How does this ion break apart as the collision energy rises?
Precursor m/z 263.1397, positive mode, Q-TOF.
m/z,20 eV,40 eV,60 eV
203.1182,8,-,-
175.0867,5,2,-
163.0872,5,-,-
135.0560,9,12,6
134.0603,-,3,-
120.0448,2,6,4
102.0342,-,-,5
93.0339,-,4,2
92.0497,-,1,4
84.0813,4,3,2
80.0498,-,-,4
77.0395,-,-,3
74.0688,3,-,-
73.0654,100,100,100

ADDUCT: [M+H]+
FRAGMENTS: 135.0560 C7H7N2O+; 73.0654 C4H9O+
FORMULA: C14H18N2O3
SMILES: CCOc1cccc(-c2noc(C(C)(C)OC)n2)c1
